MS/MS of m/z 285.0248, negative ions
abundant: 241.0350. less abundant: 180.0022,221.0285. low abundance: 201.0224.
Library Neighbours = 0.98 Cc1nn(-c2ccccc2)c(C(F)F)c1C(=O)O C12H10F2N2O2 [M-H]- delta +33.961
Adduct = [M-H]-
Neutral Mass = 286.0321
Candidate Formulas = C12H9ClF2N2O2 (+0.1 ppm), C11H9F2N2O3P (+0.7 ppm), C7H6F4N4O4 (-1.5 ppm); 51 CHNOPSFCl formulas within 10 ppm
Formula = C12H9ClF2N2O2
Precursor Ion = C12H8ClF2N2O2-
Smiles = Cc1nn(-c2cccc(Cl)c2)c(C(F)F)c1C(=O)O
Name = 1-(3-chlorophenyl)-5-(difluoromethyl)-3-methyl-1H-pyrazole-4-carboxylic acid
Instrument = Bruker timsTOF Pro 2
Collision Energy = 20 eV
Ccs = 161.4
